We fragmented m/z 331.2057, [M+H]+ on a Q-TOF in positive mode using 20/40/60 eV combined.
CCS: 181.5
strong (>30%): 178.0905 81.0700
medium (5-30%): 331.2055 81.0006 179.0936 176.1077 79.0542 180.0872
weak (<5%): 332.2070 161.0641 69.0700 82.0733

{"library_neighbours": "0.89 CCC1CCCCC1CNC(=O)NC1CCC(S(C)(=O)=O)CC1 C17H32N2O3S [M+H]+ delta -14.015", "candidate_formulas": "C16H30N2O3S (+2.1 ppm), C13H29ClF2N4O (-4.2 ppm), C17H23FN6 (+4.8 ppm), C14H27FN6S (-5.4 ppm); 22 CHNOPSFCl formulas within 10 ppm", "formula": "C16H30N2O3S", "fragments": "178.0905 C7H16NO2S+; 176.1077 C11H14NO+; 81.0700 C6H9+; 81.0006 CH5O2S+; 79.0542 C6H7+", "smiles": "CCC1CCCCC1NC(=O)NC1CCC(S(C)(=O)=O)CC1"}
